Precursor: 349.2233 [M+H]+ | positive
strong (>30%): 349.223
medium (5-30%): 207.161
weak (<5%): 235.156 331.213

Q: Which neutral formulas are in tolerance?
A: C18H28N4O3 (-0.3 ppm), C18H36O2S2 (+1.0 ppm), C13H29ClN8O (+2.1 ppm), C17H32O7 (+3.5 ppm), C11H25FN10O2 (+4.1 ppm); 11 CHNOPSFCl formulas within 5 ppm
Q: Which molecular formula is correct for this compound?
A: C18H28N4O3
Q: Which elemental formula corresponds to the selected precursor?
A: C18H29N4O3+
Q: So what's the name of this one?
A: 2-hydroxy-2-(oxan-4-yl)-1-(4-{5H,6H,7H,8H-[1,2,4]triazolo[4,3-a]pyridin-3-yl}piperidin-1-yl)ethan-1-one
Q: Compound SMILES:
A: O=C(C(O)C1CCOCC1)N1CCC(c2nnc3n2CCCC3)CC1
Q: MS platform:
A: Orbitrap ID-X
Q: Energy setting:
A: NCE 20%
